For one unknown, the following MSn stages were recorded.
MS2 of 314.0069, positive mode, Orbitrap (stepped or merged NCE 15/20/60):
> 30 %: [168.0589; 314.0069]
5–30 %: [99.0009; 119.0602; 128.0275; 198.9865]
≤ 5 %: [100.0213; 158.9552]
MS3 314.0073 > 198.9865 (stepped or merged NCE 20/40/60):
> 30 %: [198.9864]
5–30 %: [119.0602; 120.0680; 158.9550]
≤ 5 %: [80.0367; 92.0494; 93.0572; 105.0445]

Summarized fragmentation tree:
C10H13BrN5S+ -(C3H5N3S)-> C7H8BrN2+
Q: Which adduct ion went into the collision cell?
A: [M+H]+
Q: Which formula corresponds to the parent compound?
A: C10H12BrN5S
Q: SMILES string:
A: n1cc(Br)cn1CC1CN(c2nnc(C)s2)C1
